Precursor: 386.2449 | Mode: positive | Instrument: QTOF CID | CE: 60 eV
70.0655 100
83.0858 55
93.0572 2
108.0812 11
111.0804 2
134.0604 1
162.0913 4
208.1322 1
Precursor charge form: [M+H]+
Give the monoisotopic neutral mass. 385.2365
Top-ranked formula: C22H31N3O3
Groups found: amide; benzene ring; pyrrolidine
Inferred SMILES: CN(C(=O)CCNC(=O)C1CCCN1C(=O)C1CCCCC1)c1ccccc1
